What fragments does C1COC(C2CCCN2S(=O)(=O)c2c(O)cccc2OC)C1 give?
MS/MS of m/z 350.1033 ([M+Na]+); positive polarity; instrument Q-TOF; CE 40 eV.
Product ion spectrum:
30-100%	164.1037 [C8H15NNaO+]	164.1098
5-30%	59.0155	132.1028	159.0802
CCS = 174.4
